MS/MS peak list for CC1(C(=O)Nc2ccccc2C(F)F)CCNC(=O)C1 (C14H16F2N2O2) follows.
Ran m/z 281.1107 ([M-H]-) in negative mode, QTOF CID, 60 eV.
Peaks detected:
-----
* 80.0505=4
* 92.0483=9
* 96.0445=5
* 102.0343=100
* 110.0617=3
* 115.0408=6
* 117.0452=19
* 120.0442=5
* 122.0402=4
* 144.0455=15
* 159.0563=5
* 166.0668=5
* 181.0777=7
* 183.0550=5
* 197.0737=7
-----
Ion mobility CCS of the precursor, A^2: 171.3
